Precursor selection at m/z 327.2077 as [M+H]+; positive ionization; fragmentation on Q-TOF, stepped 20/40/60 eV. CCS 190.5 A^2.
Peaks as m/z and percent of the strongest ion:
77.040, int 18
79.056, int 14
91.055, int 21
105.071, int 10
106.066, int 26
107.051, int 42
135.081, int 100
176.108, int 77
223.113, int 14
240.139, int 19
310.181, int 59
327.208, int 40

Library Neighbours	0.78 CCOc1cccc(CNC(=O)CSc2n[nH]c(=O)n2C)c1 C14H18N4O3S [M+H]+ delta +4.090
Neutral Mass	326.1994
Candidate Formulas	C15H29F3N2S (+0.2 ppm), C20H26N2O2 (+3.1 ppm), C17H30ClF3 (+4.9 ppm), C17H27F5 (-8.8 ppm); 27 CHNOPSFCl formulas within 10 ppm
Formula	C20H26N2O2
Fragments	310.181 C20H24NO2+; 176.108 C11H14NO+; 135.081 C9H11O+; 107.051 C7H7O+; 106.066 C7H8N+
Smiles	CCOc1cccc(CNCc2cccc(NC(=O)C(C)C)c2)c1
Name	N-[3-({[(3-ethoxyphenyl)methyl]amino}methyl)phenyl]-2-methylpropanamide
